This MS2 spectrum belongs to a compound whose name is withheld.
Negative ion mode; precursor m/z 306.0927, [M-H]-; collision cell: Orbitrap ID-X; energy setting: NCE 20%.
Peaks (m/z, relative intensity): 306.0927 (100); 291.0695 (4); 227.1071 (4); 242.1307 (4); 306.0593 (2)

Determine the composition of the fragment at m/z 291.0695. C13H13N3O3S-. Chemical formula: C14H17N3O3S. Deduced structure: COc1ncc(NS(=O)(=O)c2c(C)cc(C)cc2C)cn1.
